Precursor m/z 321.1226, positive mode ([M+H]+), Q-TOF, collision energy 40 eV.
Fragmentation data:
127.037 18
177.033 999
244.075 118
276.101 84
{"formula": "C14H16F4N2O2", "smiles": "COC1CC(C(N)=O)N(Cc2ccc(F)c(C(F)(F)F)c2)C1"}
